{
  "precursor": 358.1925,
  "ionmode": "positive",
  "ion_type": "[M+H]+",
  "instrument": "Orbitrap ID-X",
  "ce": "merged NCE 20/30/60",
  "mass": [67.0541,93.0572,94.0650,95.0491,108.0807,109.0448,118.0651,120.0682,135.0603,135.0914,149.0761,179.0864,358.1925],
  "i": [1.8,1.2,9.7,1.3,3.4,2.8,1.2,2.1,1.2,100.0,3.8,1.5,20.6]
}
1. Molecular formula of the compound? C20H24FN3O2
2. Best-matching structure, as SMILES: Cn1cc2c(n1)CCCC2NC(=O)C1(c2cccc(F)c2)CCOCC1
